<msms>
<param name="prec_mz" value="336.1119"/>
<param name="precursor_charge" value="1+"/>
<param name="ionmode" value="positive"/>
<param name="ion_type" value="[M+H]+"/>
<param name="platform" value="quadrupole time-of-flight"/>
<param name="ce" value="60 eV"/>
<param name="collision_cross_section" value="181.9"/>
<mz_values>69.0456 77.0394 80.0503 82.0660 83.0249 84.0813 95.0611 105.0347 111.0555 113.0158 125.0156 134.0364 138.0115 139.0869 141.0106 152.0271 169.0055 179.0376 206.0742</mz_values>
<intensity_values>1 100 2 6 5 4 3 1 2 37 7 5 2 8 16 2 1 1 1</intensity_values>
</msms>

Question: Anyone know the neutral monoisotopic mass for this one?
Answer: 335.1037
Question: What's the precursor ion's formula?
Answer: C16H19ClN3O3+
Question: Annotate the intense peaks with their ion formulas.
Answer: 141.0106 C7H6ClO+, 139.0869 C7H11N2O+, 125.0156 C7H6Cl+, 113.0158 C6H6Cl+, 84.0813 C5H10N+, 83.0249 C3H3N2O+, 82.0660 C5H8N+, 77.0394 C6H5+
Question: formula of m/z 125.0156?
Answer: C7H6Cl+
Question: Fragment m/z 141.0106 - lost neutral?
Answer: C9H13N3O2
Question: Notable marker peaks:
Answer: 125.0156 = chlorobenzyl, 84.0813 = tetrahydropyridinium (piperidine type), 77.0394 = phenyl
Question: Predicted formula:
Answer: C16H18ClN3O3
Question: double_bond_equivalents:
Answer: 9
Question: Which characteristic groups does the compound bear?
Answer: carboxylic acid, tertiary amine, benzene ring, piperidine, aryl chloride
Question: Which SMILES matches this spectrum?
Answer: Cc1noc(C2CCCN(C(C(=O)O)c3cccc(Cl)c3)C2)n1
